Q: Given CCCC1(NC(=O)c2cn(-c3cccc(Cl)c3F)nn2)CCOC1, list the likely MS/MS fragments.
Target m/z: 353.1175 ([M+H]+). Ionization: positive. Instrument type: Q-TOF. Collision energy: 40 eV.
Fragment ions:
(83.0866, 6) (95.0865, 7) (113.0973, 8) (135.0487, 39) (146.0173, 2) (150.0593, 11) (168.0020, 31) (170.0175, 21) (171.0158, 3) (178.0538, 2) (195.0123, 7) (195.9969, 100) (213.0231, 8)
Collision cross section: 183.6
